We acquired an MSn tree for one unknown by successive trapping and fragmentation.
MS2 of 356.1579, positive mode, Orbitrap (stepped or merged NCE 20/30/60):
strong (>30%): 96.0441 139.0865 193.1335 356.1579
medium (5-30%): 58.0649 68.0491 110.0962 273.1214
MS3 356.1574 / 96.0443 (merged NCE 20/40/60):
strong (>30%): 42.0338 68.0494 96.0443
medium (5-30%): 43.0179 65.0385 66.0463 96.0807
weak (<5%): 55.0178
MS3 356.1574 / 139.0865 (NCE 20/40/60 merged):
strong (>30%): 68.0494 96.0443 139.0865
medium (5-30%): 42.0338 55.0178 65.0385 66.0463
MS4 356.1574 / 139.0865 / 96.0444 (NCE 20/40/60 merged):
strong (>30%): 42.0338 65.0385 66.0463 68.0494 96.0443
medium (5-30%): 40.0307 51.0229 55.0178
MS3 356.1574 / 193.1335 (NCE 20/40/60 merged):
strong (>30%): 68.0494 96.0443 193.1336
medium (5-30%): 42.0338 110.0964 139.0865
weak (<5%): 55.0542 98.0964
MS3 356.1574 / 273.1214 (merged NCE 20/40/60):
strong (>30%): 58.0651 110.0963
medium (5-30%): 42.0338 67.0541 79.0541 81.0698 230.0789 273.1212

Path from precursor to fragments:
C17H21F3N3O2+, minus C12H15F3N2O gives C5H6NO+
C17H21F3N3O2+, minus C10H10F3NO gives C7H11N2O+, minus C2H5N gives C5H6NO+
C17H21F3N3O2+, minus C6H4F3NO gives C11H17N2O+
C17H21F3N3O2+, minus C4H5NO gives C13H16F3N2O+
1. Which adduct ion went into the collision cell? [M+H]+
2. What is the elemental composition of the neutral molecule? C17H20F3N3O2
3. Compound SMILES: Cc1cc(CN2CCCC(COc3ncccc3C(F)(F)F)C2)on1
